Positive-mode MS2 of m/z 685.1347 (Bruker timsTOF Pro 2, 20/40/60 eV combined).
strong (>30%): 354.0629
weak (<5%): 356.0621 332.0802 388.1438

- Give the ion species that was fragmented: [2M+Na]+
- Assigned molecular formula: C13H17NO7S
